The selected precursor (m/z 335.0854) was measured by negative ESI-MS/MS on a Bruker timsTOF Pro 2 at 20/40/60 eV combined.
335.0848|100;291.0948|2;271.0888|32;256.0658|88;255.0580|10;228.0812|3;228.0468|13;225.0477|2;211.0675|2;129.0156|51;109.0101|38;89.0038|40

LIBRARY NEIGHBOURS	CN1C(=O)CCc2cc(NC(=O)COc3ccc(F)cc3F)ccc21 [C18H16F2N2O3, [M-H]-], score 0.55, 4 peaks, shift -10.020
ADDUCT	[M-H]-
NEUTRAL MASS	336.0922
CANDIDATE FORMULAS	C16H14F2N2O4 (+1.5 ppm), C14H19F2O5P (-3.4 ppm), C12H20ClF3O5 (-7.3 ppm), C11H21ClN6S2 (-9.2 ppm); 92 CHNOPSFCl formulas within 10 ppm
FORMULA	C16H14F2N2O4
PRECURSOR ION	C16H13F2N2O4-
NAME	methyl N-[4-(2,6-difluoro-3-hydroxybenzamido)phenyl]-N-methylcarbamate
SMILES	COC(=O)N(C)c1ccc(NC(=O)c2c(F)ccc(O)c2F)cc1
